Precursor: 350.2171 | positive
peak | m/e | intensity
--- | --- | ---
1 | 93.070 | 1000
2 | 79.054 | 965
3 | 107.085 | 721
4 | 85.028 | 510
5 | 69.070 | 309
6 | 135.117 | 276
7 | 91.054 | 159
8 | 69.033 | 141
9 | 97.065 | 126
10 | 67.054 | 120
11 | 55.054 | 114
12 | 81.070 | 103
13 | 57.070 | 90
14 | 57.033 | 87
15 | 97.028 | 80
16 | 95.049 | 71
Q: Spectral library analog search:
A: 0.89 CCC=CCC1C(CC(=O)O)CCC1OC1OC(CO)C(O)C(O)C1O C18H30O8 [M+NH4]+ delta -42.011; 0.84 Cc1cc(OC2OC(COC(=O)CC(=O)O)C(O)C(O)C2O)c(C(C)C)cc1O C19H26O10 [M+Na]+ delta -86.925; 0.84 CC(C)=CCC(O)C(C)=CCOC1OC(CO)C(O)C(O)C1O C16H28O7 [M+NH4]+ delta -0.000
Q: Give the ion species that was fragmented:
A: [M+NH4]+
Q: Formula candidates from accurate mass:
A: C17H27ClF2N2 (+0.6 ppm), C16H28O7 (-0.7 ppm), C12H24F4N4O2 (-0.8 ppm), C11H25N8O2P (-1.6 ppm), C17H29FO3S (+3.4 ppm); 16 CHNOPSFCl formulas within 5 ppm
Q: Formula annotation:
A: C16H28O7
Q: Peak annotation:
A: 107.085 C8H11+; 93.070 C7H9+; 79.054 C6H7+
Q: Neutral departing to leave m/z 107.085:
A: C8H21NO7
Q: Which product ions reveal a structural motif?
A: 69.070 = prenyl cation
Q: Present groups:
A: alcohol, glycoside
Q: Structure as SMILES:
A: CC(C)C1(OC2OC(CO)C(O)C(O)C2O)CC=C(CO)CC1
Q: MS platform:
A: Orbitrap ID-X
Q: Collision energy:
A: NCE 60%
